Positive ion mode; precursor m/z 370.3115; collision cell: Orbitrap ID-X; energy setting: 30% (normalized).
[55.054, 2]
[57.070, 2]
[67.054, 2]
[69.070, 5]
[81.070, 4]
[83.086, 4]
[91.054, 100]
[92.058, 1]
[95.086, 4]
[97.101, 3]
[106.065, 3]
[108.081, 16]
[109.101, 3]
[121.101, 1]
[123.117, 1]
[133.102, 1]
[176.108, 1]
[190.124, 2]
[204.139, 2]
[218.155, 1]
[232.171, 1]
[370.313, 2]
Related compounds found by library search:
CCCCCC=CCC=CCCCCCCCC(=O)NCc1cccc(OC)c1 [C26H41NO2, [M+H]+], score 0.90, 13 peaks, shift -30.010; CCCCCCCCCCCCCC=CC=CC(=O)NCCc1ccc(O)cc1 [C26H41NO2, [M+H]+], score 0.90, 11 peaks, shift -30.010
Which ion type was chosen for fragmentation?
[M+H]+
Q: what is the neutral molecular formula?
C25H39NO
Precursor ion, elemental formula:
C25H40NO+
RDBE:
7
Which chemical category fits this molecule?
Fatty Acyls
Substructures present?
amide, benzene ring, long alkyl chain
Structure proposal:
CCCCCC=CCC=CCCCCCCCC(=O)NCc1ccccc1
Compound:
N-Benzyl Linoleamide
